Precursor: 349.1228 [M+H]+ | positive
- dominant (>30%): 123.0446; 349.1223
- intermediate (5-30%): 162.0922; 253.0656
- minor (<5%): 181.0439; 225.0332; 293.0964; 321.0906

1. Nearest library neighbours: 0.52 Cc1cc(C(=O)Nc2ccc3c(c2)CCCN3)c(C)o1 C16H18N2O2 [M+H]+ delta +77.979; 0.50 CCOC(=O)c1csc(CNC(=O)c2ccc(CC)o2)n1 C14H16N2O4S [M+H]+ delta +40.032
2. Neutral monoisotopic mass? 348.1144
3. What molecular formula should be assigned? C17H20N2O4S
4. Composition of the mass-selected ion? C17H21N2O4S+
5. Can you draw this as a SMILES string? CCOC(=O)c1sc(N(C(=O)c2ccc(CC)o2)C2CC2)nc1C
6. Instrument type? Bruker timsTOF Pro 2
7. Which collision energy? 20 eV
8. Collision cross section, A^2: 182.4
